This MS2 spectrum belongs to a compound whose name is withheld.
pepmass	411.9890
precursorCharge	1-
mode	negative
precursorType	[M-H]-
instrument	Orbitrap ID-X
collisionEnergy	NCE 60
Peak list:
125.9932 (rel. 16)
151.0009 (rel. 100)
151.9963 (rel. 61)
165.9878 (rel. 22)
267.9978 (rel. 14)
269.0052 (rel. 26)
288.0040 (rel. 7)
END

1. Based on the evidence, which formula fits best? C17H13ClFNO4S2
2. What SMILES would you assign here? COC(=O)c1sc2cccc(F)c2c1S(=O)(=O)Nc1ccc(C)c(Cl)c1
